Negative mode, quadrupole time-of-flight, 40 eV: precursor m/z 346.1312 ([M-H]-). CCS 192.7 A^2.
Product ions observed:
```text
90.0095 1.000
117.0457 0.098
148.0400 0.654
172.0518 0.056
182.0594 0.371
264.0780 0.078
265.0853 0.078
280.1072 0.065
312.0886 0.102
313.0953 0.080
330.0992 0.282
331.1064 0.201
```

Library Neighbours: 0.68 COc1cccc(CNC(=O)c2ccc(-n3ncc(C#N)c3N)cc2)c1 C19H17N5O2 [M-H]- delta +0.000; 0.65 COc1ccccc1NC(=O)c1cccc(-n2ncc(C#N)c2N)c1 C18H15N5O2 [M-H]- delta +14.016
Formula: C19H17N5O2
Smiles: COc1ccc(C)cc1NC(=O)c1ccc(-n2ncc(C#N)c2N)cc1
